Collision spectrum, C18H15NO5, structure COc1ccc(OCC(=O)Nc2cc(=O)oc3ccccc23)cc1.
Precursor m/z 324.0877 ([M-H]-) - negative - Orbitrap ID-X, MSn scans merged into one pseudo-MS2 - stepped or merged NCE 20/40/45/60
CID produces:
108.022 (100, C6H4O2-), 200.035 (47, C11H6NO3-), 324.088 (31, C18H14NO5-), 172.040 (23, C10H6NO2-), 160.040 (14, C9H6NO2-), 118.030 (13, C7H4NO-), 41.998 (9, CNO-), 173.048 (9, C10H7NO2-)
